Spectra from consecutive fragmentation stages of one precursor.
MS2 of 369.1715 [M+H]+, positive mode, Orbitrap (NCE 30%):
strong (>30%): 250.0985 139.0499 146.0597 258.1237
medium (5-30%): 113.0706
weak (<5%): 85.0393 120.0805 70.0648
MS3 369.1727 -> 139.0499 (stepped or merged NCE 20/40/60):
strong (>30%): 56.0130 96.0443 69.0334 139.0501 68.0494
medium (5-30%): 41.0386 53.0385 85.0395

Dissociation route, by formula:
C20H22FN4O2+ -(C14H15FN2)-> C6H7N2O2+
- Composition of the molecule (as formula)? C20H21FN4O2
- 2D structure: C1(NC(=O)Nc2ccc(F)cc2)CCN(C(=O)N2CCc3ccccc32)C1
